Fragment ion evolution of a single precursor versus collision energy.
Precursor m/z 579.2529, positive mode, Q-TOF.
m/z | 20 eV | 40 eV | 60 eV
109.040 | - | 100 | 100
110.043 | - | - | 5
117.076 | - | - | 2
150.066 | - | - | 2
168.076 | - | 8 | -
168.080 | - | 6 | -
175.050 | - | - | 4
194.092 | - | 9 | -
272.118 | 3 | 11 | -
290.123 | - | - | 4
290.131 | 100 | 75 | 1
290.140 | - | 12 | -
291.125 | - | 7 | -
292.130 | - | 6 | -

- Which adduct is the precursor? [2M+H]+
- Annotate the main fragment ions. 109.040 C5H5N2O+
- Suggest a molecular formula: C15H16FN3O2
- Translate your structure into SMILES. Cn1cc(C(=O)N2CC(O)CC2c2ccc(F)cc2)cn1
